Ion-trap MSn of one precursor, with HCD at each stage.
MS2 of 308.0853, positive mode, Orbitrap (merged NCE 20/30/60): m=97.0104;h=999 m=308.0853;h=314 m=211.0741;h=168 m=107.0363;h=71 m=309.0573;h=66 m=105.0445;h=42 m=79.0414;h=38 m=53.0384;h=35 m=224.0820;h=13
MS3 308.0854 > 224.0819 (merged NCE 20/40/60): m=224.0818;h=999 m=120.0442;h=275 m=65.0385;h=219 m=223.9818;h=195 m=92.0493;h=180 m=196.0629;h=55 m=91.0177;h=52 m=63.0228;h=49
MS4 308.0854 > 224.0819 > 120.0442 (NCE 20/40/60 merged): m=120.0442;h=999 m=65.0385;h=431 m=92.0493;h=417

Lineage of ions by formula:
C17H14N3OS+ -(C4H4S)-> C13H10N3O+ -(C6H4N2)-> C7H6NO+
Ionized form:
[M+H]+
Formula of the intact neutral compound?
C17H13N3OS
Putative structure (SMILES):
c1cncc(-c2nc3cc(NCc4cccs4)ccc3o2)c1
